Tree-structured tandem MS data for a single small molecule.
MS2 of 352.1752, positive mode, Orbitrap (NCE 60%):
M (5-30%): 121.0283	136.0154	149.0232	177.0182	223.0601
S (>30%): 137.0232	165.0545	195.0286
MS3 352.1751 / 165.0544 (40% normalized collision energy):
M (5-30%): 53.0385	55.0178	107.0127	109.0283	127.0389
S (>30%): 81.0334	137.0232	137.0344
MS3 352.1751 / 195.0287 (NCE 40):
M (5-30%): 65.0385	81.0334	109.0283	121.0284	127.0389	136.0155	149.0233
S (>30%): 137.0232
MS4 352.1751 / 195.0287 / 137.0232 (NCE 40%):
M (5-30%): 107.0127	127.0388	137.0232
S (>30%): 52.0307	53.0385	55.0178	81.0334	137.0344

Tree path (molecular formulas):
C18H26NO6+, minus C9H17NO3 gives C9H9O3+
C18H26NO6+, minus C9H19NO gives C9H7O5+, minus C2H2O2 gives C7H5O3+
Adduct: [M+H]+
Formula: C18H25NO6
Smiles: c1(OCC(=O)O)ccc(C(=O)N(C)CC2CCCCO2)cc1OCC
